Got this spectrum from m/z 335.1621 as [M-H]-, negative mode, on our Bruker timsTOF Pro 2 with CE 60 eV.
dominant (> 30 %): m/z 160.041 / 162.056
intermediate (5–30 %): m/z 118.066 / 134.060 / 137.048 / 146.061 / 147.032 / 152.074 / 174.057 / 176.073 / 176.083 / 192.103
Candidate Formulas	C13H20F4N6 (+2.4 ppm), C17H24N2O5 (+2.5 ppm), C21H24N2S (+10.0 ppm); 40 CHNOPSFCl formulas within 10 ppm
Formula	C17H24N2O5
Precursor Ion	C17H23N2O5-
Fragments	174.057 C10H8NO2-; 162.056 C9H8NO2-; 160.041 C9H6NO2-; 137.048 C7H7NO2-; 118.066 C8H8N-
Smiles	N(CCC)(CC(=O)O)C1CCN(c2cc(OC)cc(OC)c2)C1=O
